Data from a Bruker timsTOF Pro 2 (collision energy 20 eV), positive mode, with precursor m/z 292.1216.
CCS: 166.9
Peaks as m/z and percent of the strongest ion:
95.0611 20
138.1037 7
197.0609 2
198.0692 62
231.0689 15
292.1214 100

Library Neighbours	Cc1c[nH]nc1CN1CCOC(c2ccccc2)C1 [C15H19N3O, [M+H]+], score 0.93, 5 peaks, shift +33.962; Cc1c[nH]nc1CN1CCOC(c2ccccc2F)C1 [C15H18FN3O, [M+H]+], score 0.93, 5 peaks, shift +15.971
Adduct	[M+H]+
Candidate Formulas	C15H18ClN3O (+1.7 ppm), C10H18ClF4N3 (+6.1 ppm), C8H14F5N5O (+8.5 ppm), C12H18FNO6 (+8.6 ppm), C11H22N3O2PS (-9.3 ppm); 30 CHNOPSFCl formulas within 10 ppm
Formula	C15H18ClN3O
Groups	tertiary amine, benzene ring, morpholine, pyrazole, aryl chloride
Smiles	Cc1c[nH]nc1CN1CCOC(c2ccccc2Cl)C1
Name	2-(2-chlorophenyl)-4-[(4-methyl-1H-pyrazol-3-yl)methyl]morpholine
